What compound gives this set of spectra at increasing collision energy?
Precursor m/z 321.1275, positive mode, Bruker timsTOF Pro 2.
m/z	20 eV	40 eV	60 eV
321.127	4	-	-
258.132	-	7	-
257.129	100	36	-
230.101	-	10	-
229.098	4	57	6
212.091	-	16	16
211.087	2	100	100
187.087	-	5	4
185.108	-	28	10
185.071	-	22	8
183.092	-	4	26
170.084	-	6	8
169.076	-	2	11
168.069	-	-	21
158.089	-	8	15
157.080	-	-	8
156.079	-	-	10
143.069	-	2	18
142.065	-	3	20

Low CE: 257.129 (C15H17N2O2+) most intense. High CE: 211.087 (C13H11N2O+) most intense.
1. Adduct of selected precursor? [M+H]+
2. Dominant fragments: 257.129 C15H17N2O2+, 229.098 C13H13N2O2+, 211.087 C13H11N2O+, 185.108 C12H13N2+, 185.071 C11H9N2O+, 183.092 C12H11N2+, 169.076 C11H9N2+, 142.065 C10H8N+
3. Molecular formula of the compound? C16H20N2O3S
4. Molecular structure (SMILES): CCOC(=O)c1cnc2ccc(C)cc2c1NCCS(C)=O
